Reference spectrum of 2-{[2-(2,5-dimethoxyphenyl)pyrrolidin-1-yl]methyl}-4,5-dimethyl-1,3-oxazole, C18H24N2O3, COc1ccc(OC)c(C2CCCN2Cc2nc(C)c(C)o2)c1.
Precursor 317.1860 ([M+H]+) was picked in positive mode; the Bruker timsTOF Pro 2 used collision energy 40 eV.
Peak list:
peaks <- data.frame(mz = c(151.076, 110.060, 121.065, 191.107, 160.088, 98.061, 188.118, 220.134, 128.028, 176.084, 96.056, 149.060, 123.081, 137.060, 91.054, 161.060, 163.075, 203.108, 205.112, 190.088),
  intensity = c(100, 71, 52, 43, 34, 24, 22, 22, 20, 12, 11, 10, 10, 8, 7, 6, 5, 5, 5, 4),
  ion = c("C9H11O2+", "C6H8NO+", "C8H9O+", "C12H15O2+", "C11H12O+", "C5H8NO+", NA, "C13H18NO2+", NA, "C11H12O2+", "C6H8O+", "C9H9O2+", "C8H11O+", "C8H9O2+", "C7H7+", "C10H9O2+", "C10H11O2+", "C13H15O2+", "C12H15NO2+", "C11H12NO2+"))
